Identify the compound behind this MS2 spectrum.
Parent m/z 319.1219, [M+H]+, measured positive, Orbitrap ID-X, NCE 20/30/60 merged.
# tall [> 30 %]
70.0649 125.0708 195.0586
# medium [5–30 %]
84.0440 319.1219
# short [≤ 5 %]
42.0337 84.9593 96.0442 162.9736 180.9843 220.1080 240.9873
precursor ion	C15H19N4O2S+
diagnostic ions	70.0649 = pyrrolinium (proline/pyrrolidine immonium)
formula	C15H18N4O2S
groups	urea; pyrrolidine; thiophene; pyrimidine
smiles	c1ccc(NC(=O)N2CCC(Oc3cc(C)nc(C)n3)C2)s1
